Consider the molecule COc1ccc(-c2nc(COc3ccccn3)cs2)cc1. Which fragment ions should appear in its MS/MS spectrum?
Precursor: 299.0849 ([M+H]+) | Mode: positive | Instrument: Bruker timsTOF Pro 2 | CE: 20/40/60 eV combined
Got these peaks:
over 30%: 134.0607 204.0484 [C11H10NOS+]
5 to 30%: 70.9950 177.0389 299.0842 [C16H15N2O2S+]
up to 5%: 119.0370 134.0192 162.0140
CCS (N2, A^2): 237.5
